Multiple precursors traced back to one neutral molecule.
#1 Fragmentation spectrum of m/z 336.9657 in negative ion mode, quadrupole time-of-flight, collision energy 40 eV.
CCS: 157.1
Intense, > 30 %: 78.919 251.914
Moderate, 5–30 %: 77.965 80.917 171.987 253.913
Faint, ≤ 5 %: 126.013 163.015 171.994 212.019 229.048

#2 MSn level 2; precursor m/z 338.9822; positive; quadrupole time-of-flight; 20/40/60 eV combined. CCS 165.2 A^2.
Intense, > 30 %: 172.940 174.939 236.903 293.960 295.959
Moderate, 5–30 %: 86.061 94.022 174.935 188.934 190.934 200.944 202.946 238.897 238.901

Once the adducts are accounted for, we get 337.9730 from 336.9657 as [M-H]-, 337.9749 from 338.9822 as [M+H]+.
Formula: C10H12BrFN2O3S
Fragments: from the [M-H]- precursor, 251.914 C6H4BrFNO2S-; 78.919 Br-; 77.965 NO2S-
Smiles: CC(C)(NS(=O)(=O)c1ccc(F)cc1Br)C(N)=O
